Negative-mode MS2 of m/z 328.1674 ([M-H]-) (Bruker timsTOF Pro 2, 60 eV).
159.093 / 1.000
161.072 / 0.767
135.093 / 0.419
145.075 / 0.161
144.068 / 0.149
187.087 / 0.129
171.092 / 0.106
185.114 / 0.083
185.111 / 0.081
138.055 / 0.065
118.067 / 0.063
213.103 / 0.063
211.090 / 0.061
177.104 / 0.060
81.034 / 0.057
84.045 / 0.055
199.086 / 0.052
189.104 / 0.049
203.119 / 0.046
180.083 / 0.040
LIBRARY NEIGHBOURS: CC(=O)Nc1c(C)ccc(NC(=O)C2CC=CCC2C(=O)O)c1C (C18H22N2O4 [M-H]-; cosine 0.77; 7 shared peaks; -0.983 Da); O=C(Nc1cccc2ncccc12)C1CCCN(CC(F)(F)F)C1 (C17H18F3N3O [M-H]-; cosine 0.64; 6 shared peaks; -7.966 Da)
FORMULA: C18H23N3O3
FRAGMENTS: 187.087 C11H11N2O-; 161.072 C9H9N2O-; 159.093 C10H11N2-; 145.075 C9H9N2-; 135.093 C8H11N2-
SMILES: CC(=O)Nc1c(C)ccc(NC(=O)C2CC(=O)N(C3CC3)C2)c1C
